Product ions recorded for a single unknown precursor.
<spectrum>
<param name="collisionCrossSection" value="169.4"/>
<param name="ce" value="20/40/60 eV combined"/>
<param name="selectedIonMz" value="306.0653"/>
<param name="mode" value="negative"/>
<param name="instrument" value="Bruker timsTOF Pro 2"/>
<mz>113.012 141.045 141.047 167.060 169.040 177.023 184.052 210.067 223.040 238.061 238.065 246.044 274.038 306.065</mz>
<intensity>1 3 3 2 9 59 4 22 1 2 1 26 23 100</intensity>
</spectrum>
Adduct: [M-H]-
Neutral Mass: 307.0724
Fragments: 274.038 C13H9ClN3O2-, 246.044 C12H9ClN3O-, 210.067 C12H8N3O-, 177.023 C9H6ClN2-, 169.040 C10H5N2O-
Neutral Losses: CH4O (methanol) to 274.038
Formula: C14H14ClN3O3
Rdbe: 9
Smiles: COC(=O)C(C)NC(=O)c1c[nH]nc1-c1ccccc1Cl
Name: methyl (2S)-2-{[3-(2-chlorophenyl)-1H-pyrazol-4-yl]formamido}propanoate
